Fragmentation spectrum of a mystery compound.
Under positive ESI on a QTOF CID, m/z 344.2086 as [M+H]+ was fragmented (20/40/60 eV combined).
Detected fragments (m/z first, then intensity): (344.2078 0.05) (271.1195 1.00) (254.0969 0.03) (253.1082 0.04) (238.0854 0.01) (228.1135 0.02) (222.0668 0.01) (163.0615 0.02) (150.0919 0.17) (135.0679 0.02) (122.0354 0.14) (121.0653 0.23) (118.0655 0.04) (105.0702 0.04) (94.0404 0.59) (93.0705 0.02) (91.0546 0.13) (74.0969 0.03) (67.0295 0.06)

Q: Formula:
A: C18H25N5O2
Q: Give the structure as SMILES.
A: c1cnc(C(=O)NCC(c2cccc(OC)c2)N(CC)CC)c(N)n1
